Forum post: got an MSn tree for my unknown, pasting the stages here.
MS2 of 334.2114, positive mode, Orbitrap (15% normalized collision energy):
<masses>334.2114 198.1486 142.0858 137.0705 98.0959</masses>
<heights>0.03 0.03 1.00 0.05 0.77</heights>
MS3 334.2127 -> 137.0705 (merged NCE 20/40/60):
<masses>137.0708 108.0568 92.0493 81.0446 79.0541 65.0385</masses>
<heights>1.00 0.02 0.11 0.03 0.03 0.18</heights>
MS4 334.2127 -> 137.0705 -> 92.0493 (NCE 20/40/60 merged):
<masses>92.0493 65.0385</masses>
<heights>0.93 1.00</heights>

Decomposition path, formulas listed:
C18H28N3O3+ -(C11H19NO2)-> C7H9N2O+ -(CH3NO)-> C6H6N+
Adduct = [M+H]+
Formula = C18H27N3O3
Name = tert-butyl 4-({5H,6H,7H-cyclopenta[c]pyridazin-3-yloxy}methyl)piperidine-1-carboxylate
Smiles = CC(C)(C)OC(=O)N1CCC(COc2cc3c(nn2)CCC3)CC1
